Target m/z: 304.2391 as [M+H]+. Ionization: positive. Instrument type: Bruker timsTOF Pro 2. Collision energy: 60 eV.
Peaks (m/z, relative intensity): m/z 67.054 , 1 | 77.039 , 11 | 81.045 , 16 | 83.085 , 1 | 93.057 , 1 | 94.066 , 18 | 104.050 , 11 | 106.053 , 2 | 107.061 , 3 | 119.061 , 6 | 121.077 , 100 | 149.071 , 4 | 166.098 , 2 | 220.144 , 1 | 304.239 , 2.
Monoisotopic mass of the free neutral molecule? 303.2311
Formula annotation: C18H29N3O
Structure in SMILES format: CC(C)(CNC(=O)C1CCn2cncc2C1)C1CCCCC1
